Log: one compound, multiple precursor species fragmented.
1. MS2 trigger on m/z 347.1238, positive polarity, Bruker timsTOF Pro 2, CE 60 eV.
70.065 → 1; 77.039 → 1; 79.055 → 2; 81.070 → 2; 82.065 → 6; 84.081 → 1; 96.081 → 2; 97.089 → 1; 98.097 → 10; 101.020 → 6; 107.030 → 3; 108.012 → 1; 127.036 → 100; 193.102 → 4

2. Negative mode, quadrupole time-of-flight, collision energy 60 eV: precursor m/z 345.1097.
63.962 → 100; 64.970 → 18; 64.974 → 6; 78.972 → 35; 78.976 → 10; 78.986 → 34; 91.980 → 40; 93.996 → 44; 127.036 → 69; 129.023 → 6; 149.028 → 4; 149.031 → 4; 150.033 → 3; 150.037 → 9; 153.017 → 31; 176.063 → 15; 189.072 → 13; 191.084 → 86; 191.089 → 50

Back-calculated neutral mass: 346.1165 from 347.1238 as [M+H]+, 346.1170 from 345.1097 as [M-H]-.
1. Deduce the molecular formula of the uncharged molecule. C15H20F2N2O3S
2. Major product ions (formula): from the [M-H]- precursor, 127.036 C7H5F2-; 93.996 CH4NO2S-; 91.980 CH2NO2S-; 78.972 HNO2S-; 63.962 O2S-
3. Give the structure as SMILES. CS(=O)(=O)NCC1CCCN(C(=O)Cc2c(F)cccc2F)C1
